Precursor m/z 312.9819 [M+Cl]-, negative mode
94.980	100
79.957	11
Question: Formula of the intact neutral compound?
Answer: C6H14O8S2
Question: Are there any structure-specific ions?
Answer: 79.957 = SO3 radical anion
Question: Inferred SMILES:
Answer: CS(=O)(=O)OCC(O)C(O)COS(C)(=O)=O
Question: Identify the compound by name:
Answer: Treosulfan
Question: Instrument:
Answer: Orbitrap ID-X
Question: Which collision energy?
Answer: stepped or merged NCE 15/20/60
